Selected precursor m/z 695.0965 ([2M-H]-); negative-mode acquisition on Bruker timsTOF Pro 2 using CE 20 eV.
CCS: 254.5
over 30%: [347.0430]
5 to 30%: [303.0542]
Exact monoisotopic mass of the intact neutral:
348.0513
Which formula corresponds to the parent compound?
C16H13ClN2O5
Structure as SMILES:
O=C(O)c1ccc(C(=O)NC2CCN(c3ccccc3Cl)C2=O)o1
